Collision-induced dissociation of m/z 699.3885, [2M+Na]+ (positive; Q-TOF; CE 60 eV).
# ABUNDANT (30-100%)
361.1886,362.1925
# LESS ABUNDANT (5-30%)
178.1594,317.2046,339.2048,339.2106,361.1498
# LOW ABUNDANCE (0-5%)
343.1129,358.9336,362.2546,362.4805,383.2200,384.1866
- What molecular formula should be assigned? C21H26N2O2
- What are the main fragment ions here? 361.1886 C21H26N2NaO2+; 178.1594 C12H20N+
- Translate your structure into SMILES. O=C(Cc1cc2ccccc2c(=O)[nH]1)NC1CCCCC12CCCC2
